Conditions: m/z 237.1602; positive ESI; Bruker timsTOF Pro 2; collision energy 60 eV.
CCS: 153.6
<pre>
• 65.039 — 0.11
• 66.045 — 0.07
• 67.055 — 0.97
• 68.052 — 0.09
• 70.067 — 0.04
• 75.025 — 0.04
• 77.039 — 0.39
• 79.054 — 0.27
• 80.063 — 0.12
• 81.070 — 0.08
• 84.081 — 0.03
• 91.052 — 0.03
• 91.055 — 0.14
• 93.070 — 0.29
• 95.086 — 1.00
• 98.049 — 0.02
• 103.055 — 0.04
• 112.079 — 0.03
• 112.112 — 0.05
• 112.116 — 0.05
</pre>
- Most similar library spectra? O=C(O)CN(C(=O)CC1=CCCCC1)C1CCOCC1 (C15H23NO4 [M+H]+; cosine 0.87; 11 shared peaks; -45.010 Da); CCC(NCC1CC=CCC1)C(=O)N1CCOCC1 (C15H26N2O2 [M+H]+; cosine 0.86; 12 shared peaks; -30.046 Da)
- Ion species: [M+H-CH3OH]+
- Which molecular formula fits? C14H24N2O3
- Which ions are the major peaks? 95.086 C7H11+; 77.039 C6H5+; 67.055 C5H7+
- Candidate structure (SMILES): C=CC(C)NC(=O)NCC1(C(=O)OC)CCCCC1
- Annotated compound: methyl 1-({[(but-3-en-2-yl)carbamoyl]amino}methyl)cyclohexane-1-carboxylate
